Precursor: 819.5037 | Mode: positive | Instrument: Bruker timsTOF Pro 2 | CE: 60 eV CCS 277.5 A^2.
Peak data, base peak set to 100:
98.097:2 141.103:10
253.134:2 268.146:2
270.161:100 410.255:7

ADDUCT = [2M+H]+
NEUTRAL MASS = 409.2478
FORMULA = C23H31N5O2
SMILES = c1cccc(OC)c1-c1ccnc(C2CCN(C(=O)NC3CCCCNC3)CC2)n1
